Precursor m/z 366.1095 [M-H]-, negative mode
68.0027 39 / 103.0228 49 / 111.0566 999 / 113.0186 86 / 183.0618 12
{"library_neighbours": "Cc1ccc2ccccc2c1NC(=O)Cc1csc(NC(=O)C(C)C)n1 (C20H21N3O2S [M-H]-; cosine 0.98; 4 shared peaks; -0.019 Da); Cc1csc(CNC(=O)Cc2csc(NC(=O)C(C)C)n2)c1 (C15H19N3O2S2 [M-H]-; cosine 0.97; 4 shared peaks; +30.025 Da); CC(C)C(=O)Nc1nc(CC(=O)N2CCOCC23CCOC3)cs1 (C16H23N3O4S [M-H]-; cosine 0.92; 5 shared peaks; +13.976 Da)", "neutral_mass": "367.1166", "candidate_formulas": "C17H19F2N3O2S (+0.5 ppm), C10H22N7O4PS (-6.5 ppm), C23H17N3S (+6.7 ppm), C14H20ClF6NO (+8.2 ppm), C14H15F2N7O3 (-10.0 ppm); 103 CHNOPSFCl formulas within 10 ppm", "formula": "C17H19F2N3O2S", "smiles": "CC(C)C(=O)Nc1nc(CC(=O)NC(C)c2ccc(F)cc2F)cs1", "instrument": "Bruker timsTOF Pro 2", "collision_energy": "60 eV", "ccs": "184.8"}
